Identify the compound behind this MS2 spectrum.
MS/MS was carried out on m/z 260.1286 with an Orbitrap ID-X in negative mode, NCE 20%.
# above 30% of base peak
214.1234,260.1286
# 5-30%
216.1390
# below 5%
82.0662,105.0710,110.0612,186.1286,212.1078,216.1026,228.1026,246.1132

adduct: [M-H]-
formula: C15H19NO3
name: 1-(3,5-DIMETHYLBENZOYL)PIPERIDINE-2-CARBOXYLIC ACID
smiles: Cc1cc(C)cc(C(=O)N2CCCCC2C(=O)O)c1
